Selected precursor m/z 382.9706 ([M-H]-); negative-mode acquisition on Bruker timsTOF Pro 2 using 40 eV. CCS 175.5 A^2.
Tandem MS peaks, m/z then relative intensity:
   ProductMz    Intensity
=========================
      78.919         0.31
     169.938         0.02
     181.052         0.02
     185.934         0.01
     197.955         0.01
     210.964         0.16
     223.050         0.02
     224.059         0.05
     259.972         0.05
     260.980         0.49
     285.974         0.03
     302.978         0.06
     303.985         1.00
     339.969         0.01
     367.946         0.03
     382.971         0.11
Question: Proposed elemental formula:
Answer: C14H13BrN2O4S
Question: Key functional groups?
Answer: amide, methoxy, aniline nitrogen, sulfonamide, benzene ring, aryl bromide
Question: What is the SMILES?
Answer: COc1cc(S(=O)(=O)Nc2ccccc2C(N)=O)ccc1Br
